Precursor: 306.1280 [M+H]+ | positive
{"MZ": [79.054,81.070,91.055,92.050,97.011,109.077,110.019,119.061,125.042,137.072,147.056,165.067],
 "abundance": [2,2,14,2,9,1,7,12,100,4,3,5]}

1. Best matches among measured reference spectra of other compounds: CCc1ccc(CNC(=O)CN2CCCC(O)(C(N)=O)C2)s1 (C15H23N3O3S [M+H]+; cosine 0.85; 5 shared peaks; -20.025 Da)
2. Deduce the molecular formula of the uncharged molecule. C15H19N3O2S
3. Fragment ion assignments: 165.067 C8H9N2O2+; 125.042 C7H9S+; 119.061 C7H7N2+; 110.019 C6H6S+; 97.011 C5H5S+
4. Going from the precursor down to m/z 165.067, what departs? C7H11NS
5. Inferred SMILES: CCc1ccc(CNC(=O)c2c[nH]nc2C2CCOC2)s1
6. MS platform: Bruker timsTOF Pro 2
7. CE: 40 eV
8. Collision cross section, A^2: 175.2
